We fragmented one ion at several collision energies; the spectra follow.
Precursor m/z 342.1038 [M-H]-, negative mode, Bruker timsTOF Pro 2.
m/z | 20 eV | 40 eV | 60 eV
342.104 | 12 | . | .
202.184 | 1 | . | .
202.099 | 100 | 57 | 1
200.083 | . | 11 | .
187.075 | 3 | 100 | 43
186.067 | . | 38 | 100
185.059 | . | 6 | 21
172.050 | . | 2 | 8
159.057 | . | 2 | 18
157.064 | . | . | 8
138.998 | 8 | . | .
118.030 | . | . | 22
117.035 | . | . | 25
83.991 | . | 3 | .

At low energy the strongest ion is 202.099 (C11H12N3O-), but at high energy 186.067 (C10H8N3O-) outgrows it.
{"fragments": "202.099 C11H12N3O-, 200.083 C11H10N3O-, 186.067 C10H8N3O-", "formula": "C16H17N5O2S", "smiles": "COc1cccc(-c2cc(NC(=O)NCc3nccs3)n(C)n2)c1"}
